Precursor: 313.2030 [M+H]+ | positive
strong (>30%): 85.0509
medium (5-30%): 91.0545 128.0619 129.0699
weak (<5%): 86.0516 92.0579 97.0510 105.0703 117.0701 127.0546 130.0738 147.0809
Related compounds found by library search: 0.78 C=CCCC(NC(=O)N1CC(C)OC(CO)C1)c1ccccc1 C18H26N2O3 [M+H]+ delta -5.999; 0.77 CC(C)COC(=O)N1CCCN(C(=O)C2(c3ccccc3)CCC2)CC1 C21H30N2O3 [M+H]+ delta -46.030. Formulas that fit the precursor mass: C18H24N4O (+2.3 ppm), C14H29FO6 (+2.9 ppm), C13H30FN2O3P (-6.7 ppm), C15H28N4OS (-8.5 ppm); 20 CHNOPSFCl formulas within 10 ppm. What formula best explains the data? C18H24N4O. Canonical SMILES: O=C(CCCc1ccccc1)Nc1ncn(C2CCCCC2)n1. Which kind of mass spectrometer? Bruker timsTOF Pro 2. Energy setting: 60 eV. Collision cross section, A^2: 176.2.
